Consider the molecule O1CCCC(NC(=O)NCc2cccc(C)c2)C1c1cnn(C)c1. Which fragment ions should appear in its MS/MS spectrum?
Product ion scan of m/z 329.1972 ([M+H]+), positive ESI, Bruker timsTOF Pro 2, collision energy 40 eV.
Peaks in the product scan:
182.1290 5
165.1033 100
164.1188 6
147.0925 5
137.0719 29
123.0794 4
123.0560 4
121.0768 6
109.0768 12
105.0709 23
105.0343 4
95.0613 66
83.0609 7
83.0494 8
CCS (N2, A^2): 182.8
